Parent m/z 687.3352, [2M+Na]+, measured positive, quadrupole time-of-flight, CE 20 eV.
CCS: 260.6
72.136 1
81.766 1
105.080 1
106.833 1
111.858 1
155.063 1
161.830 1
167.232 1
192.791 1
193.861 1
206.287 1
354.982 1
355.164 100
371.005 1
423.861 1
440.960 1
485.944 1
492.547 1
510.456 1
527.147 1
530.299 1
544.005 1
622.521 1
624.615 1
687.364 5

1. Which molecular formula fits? C18H24N2O4
2. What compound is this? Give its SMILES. CCCC1(C(=O)OCC)CCCN1C(=O)c1ccc(C(N)=O)cc1
3. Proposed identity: ethyl 1-(4-carbamoylbenzoyl)-2-propylpyrrolidine-2-carboxylate
